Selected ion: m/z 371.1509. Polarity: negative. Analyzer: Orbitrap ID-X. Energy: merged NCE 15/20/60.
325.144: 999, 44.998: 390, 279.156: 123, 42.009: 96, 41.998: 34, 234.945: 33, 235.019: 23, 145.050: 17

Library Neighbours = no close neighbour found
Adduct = [M+HCOO]-
Neutral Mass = 326.1525
Formula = C13H22N6O2S
Neutral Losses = CH2O2 (formic acid from the adduct) to 325.144
Groups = amide; urea; thioether
Smiles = [N-]=[N+]=NCCCNC(=O)CCCCC1SCC2NC(=O)NC21
Name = N-(3-Azidopropyl)biotinamide
